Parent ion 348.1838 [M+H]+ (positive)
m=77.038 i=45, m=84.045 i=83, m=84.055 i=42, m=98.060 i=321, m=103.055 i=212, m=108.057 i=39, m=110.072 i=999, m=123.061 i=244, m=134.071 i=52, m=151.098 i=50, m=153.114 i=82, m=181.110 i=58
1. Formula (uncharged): C17H22FN5O2
2. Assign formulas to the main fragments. 123.061 C8H8F+, 110.072 C5H8N3+, 103.055 C8H7+, 98.060 C5H8NO+, 84.045 C4H6NO+
3. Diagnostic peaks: 77.038 = phenyl
4. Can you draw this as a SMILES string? Cc1n[nH]c(C2CN(CC(=O)NCCc3ccc(F)cc3)CCO2)n1
5. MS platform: Bruker timsTOF Pro 2
6. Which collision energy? 60 eV
7. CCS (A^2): 176.2
